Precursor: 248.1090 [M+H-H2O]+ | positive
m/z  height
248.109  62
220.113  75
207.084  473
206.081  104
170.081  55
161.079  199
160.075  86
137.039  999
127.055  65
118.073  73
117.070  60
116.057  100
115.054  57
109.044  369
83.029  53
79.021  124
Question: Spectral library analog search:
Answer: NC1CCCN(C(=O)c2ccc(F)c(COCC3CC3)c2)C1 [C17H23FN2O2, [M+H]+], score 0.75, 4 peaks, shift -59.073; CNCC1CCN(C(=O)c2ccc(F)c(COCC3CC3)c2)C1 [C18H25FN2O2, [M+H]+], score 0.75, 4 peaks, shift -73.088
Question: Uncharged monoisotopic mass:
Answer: 265.1114
Question: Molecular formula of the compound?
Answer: C14H16FNO3
Question: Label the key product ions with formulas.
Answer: 220.113 C13H15FNO+, 160.075 C10H10NO+, 137.039 C8H6FO+, 109.044 C7H6F+
Question: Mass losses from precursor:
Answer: CO (carbon monoxide) to 220.113
Question: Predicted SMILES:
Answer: Cc1cc(C(=O)N2CCCC(C(=O)O)C2)ccc1F
Question: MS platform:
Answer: Orbitrap ID-X
Question: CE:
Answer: NCE 20/30/60 merged
